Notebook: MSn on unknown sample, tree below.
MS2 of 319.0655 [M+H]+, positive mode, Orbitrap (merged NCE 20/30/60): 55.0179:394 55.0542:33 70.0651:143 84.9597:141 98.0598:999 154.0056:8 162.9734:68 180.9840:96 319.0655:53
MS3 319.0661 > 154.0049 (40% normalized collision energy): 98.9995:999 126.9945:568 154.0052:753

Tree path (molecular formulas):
C13H14ClF2N2O3+ -(C6H9F2NO2)-> C7H5ClNO+
- Chemical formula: C13H13ClF2N2O3
- Candidate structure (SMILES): O=C1CCCC(C(=O)Nc2ccc(Cl)cc2OC(F)F)N1
